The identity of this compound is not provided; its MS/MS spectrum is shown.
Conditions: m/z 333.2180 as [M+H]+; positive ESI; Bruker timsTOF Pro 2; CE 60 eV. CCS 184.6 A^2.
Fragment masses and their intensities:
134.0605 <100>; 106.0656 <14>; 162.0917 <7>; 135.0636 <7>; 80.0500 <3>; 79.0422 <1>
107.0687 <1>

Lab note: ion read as [M+H]+, so M = 333.2180 - 1.0073 = 332.2107 Da.
Accurate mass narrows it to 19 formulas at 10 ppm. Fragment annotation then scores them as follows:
C19H28N2O3 +2.2 ppm, 95%
C17H30F2N2S +2.9 ppm, 19%
C17H25FN6 -5.3 ppm, 94%
Fragment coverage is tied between C19H28N2O3 and C17H25FN6; the assignment is C19H28N2O3 (+2.2 ppm, RDBE 7).
Formulas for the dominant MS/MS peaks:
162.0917 C10H12NO+, loss of C9H17NO2
134.0605 C8H8NO+, loss of C11H21NO2
106.0656 C7H8N+, loss of C12H21NO3
Formula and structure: C19H28N2O3; C1CCC(NC(=O)C(CC)OC2CCCC2)C(c2ccncc2)O1
